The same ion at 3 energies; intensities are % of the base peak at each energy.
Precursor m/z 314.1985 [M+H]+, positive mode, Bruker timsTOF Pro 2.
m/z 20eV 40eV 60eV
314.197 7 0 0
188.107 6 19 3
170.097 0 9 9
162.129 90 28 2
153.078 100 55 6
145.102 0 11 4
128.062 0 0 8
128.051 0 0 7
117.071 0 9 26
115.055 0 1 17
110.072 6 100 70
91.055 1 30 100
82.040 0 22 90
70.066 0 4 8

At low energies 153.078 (C6H9N4O+) dominates the spectrum; 91.055 (C7H7+) does so at high energies.
1. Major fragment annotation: 188.107 C12H14NO+; 162.129 C11H16N+; 153.078 C6H9N4O+; 145.102 C11H13+; 117.071 C9H9+; 115.055 C9H7+; 110.072 C5H8N3+; 91.055 C7H7+
2. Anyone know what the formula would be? C17H23N5O
3. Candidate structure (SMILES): c1cccc(C2CCCN(C(=O)NCc3ncnn3CC)C2)c1
